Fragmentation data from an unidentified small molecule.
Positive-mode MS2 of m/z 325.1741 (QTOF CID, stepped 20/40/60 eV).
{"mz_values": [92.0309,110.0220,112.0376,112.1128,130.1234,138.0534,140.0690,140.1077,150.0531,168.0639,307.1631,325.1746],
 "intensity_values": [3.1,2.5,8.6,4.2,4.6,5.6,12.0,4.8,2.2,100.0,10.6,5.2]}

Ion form [M+H]+; neutral M computed as 325.1741 - 1.0073 = 324.1668.
10 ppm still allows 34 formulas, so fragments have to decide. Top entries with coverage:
C14H23F3N2O3 +2.3 ppm, 93%
C12H20N8O3 +3.0 ppm, 84%
C11H24N4O7 +7.2 ppm, 83%
C13H25FN2O6 -8.8 ppm, 77%
Going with C14H23F3N2O3 here - most fragments fit it, +2.3 ppm off, RDBE 3.
Explained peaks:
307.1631 C14H22F3N2O2+, loss of water (H2O)
168.0639 C6H9F3NO+, loss of C8H15NO2
140.1077 C8H14NO+, loss of C6H10F3NO2
140.0690 C5H9F3N+, loss of C9H15NO3
138.0534 C5H7F3N+, loss of C9H17NO3
130.1234 C7H16NO+, loss of C7H8F3NO2
112.1128 C7H14N+, loss of C7H10F3NO3
112.0376 C3H5F3N+, loss of C11H19NO3
92.0309 C3H4F2N+, loss of C11H20FNO3
Fragment-to-structure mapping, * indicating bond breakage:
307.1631 *C1(CN(C)C(=O)C2COCCN2CC(F)(F)F)CCCC1
168.0639 *C1COCCN1CC(F)(F)F
140.1077 *C(=O)N(C)CC1(*)CCCC1
130.1234 *N(C)CC1(O)CCCC1
The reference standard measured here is N-[(1-hydroxycyclopentyl)methyl]-N-methyl-4-(2,2,2-trifluoroethyl)morpholine-3-carboxamide, C14H23F3N2O3, CN(CC1(O)CCCC1)C(=O)C1COCCN1CC(F)(F)F.
